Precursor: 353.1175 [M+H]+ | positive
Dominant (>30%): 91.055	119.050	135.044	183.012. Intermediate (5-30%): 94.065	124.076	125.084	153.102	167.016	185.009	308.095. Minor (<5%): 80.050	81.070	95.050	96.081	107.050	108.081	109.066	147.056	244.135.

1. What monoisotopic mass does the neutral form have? 352.1093
2. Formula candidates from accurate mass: C16H20N2O5S (+2.6 ppm), C12H19F2N4O4P (-2.8 ppm), C17H21FN2OS2 (+6.5 ppm), C16H27Cl2O2P (-6.7 ppm); 101 CHNOPSFCl formulas within 10 ppm
3. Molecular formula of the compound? C16H20N2O5S
4. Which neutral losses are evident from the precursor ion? CH3NO (formamide (or NH3 + CO)) to 308.095
5. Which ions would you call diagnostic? 91.055 = benzyl/tropylium
6. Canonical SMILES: NC(=O)C12CCOCC1CN(S(=O)(=O)c1cccc3c1OCC3)C2
7. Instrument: Bruker timsTOF Pro 2
8. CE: 40 eV
9. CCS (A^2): 173.1
